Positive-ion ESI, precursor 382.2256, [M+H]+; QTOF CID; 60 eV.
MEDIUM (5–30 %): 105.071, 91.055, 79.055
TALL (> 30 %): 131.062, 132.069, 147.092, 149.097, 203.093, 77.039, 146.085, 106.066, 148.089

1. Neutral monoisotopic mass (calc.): 381.2165
2. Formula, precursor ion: C21H28N5O2+
3. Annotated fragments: 203.093 C10H11N4O+, 149.097 C10H13O+, 105.071 C8H9+, 91.055 C7H7+, 77.039 C6H5+
4. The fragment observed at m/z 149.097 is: C10H13O+
5. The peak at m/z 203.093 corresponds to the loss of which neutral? C11H17NO
6. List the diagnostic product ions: 91.055 = benzyl/tropylium, 77.039 = phenyl
7. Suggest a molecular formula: C21H27N5O2
8. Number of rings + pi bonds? 11
9. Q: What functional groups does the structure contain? amide; methoxy; benzene ring; pyrazole
10. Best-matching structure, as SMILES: COc1c(C)cc(CN(C)C(=O)c2cc(-c3c(C)nn(C)c3C)n[nH]2)cc1C
